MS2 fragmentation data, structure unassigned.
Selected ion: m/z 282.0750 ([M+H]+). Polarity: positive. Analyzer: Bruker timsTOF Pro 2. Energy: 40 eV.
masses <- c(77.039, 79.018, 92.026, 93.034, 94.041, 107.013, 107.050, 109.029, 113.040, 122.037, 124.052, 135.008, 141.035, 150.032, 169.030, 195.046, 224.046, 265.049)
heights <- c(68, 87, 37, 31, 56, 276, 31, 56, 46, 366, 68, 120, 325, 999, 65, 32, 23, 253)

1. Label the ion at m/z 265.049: C11H9F4O3+
2. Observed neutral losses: H3N (ammonia) to 265.049
3. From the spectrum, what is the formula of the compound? C11H11F4NO3
4. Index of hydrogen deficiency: 5
5. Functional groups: amide; methoxy; benzene ring
6. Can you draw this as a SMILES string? O(C)c1ccc(OCC(F)(F)C(F)F)c(C(N)=O)c1
